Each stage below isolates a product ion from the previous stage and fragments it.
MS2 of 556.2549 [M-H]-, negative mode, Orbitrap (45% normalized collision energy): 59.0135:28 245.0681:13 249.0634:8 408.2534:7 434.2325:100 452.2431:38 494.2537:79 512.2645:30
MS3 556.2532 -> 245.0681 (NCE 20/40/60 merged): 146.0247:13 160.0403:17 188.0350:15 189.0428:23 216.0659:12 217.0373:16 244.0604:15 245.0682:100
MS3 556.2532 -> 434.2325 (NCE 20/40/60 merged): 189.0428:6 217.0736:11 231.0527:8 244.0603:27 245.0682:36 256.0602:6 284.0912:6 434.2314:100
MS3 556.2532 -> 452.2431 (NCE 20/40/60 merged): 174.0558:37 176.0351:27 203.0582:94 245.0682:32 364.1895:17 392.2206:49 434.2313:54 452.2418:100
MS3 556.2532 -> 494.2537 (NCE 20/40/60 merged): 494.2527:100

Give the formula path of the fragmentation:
C30H38NO9- -(C3H6O5)-> C27H32NO4-
C30H38NO9- -(C3H4O4)-> C27H34NO5-
C30H38NO9- -(CH2O3)-> C29H36NO6-
Formula: C30H39NO9
Smiles: CC(=O)OC1CCC2(C)C(CCC(C)C23Cc2c(O)cc4c(c2O3)CN(C(CCC(=O)O)C(=O)O)C4=O)C1(C)C
